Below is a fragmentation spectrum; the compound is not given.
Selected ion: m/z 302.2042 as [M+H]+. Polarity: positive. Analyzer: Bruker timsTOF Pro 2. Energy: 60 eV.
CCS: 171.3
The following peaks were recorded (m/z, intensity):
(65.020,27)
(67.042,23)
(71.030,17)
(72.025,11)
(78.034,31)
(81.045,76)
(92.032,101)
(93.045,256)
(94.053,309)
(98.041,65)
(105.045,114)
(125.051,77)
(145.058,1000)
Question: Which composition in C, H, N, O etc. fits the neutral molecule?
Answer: C15H25F2N3O
Question: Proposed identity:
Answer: N-{[1-(2,2-difluoroethyl)-1H-pyrazol-4-yl]methyl}-N-ethyl-2,2-dimethyloxan-4-amine
Question: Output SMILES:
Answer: CCN(Cc1cnn(CC(F)F)c1)C1CCOC(C)(C)C1
